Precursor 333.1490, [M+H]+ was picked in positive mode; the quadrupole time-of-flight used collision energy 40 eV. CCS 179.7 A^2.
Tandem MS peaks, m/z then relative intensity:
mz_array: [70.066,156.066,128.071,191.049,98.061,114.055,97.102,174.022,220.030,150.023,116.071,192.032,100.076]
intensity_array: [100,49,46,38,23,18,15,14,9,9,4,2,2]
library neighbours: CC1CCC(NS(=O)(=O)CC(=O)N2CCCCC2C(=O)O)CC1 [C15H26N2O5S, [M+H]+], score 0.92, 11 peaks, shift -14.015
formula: C14H24N2O5S
fragments: 156.066 C7H10NO3+, 128.071 C6H10NO2+, 70.066 C4H8N+
groups: carboxylic acid, amide, sulfonamide, pyrrolidine
smiles: CC1CCC(NS(=O)(=O)CC(=O)N2CCCC2C(=O)O)CC1
name: 1-{2-[(4-methylcyclohexyl)sulfamoyl]acetyl}pyrrolidine-2-carboxylic acid
